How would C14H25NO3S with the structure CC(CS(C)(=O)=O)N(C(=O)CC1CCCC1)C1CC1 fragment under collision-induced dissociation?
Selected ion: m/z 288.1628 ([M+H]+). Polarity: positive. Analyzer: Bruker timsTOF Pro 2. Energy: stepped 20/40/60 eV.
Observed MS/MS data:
83.0858 [18] (C6H11+) | 84.0811 [4] (C5H10N+) | 98.0967 [2] (C6H12N+) | 111.0809 [9] (C7H11O+) | 178.0906 [100] (C7H16NO2S+)
